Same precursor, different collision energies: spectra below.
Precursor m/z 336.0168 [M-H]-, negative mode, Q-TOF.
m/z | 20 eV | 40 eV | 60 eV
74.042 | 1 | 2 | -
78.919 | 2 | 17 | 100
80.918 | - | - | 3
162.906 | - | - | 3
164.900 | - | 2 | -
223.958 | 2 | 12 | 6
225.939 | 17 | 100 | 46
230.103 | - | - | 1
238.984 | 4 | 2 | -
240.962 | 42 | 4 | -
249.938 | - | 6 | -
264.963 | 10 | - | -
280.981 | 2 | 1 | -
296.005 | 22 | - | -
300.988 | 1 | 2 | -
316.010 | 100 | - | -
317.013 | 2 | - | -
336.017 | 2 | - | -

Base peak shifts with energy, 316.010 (C11H12BrFN3O2-) first, then 78.919 (Br-) at the top of the ramp.
FRAGMENTS	316.010 C11H12BrFN3O2-, 296.005 C11H11BrN3O2-, 240.962 C8H6BrN2O2-, 223.958 C8H5BrN2O-, 78.919 Br-
FORMULA	C11H14BrF2N3O2
SMILES	COc1ncc(NC(=O)N(C)CC(F)F)c(C)c1Br
NAME	1-(5-bromo-6-methoxy-4-methylpyridin-3-yl)-3-(2,2-difluoroethyl)-3-methylurea
